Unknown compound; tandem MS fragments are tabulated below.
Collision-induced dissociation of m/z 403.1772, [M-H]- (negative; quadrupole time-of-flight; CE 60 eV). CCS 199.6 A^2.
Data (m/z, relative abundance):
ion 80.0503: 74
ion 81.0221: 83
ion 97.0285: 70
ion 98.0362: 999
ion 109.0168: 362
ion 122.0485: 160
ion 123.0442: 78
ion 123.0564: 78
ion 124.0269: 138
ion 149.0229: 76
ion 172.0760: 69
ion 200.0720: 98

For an [M-H]- ion, the uncharged species has mass 403.1772 + 1.0073 = 404.1845 Da.
120 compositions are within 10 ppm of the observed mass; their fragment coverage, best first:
C13H22F2N10O3 +0.1 ppm, 100%
C23H24N4O3 -0.9 ppm, 100%
C18H25ClN8O +1.2 ppm, 100%
Equal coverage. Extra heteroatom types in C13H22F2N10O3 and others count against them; C23H24N4O3 stands (-0.9 ppm, RDBE 14).
Product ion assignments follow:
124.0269 C5H4N2O2-, loss of C18H19N2O
123.0564 C6H7N2O-, loss of C17H16N2O2
122.0485 C6H6N2O-, loss of C17H17N2O2
98.0362 C3H4N3O-, loss of C20H19NO2
80.0503 C5H6N-, loss of C18H17N3O3
Assigned: 2-[5-(1-benzyl-5-oxopyrrolidin-3-yl)-1,2,4-oxadiazol-3-yl]-N-(2-phenylethyl)acetamide / C23H24N4O3 / n1c(CC(=O)NCCc2ccccc2)noc1C1CC(=O)N(Cc2ccccc2)C1
